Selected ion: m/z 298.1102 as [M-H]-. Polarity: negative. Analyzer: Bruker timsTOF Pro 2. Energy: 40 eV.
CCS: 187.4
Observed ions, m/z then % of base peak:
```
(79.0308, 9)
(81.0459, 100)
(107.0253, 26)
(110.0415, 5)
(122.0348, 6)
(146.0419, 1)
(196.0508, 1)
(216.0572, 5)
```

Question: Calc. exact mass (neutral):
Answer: 299.1182
Question: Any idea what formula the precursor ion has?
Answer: C15H13FN5O-
Question: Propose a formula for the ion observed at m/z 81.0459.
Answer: C4H5N2-
Question: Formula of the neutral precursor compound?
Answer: C15H14FN5O
Question: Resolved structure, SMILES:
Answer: Cc1cc(NC(=O)Cc2ccn[nH]2)nn1-c1cccc(F)c1
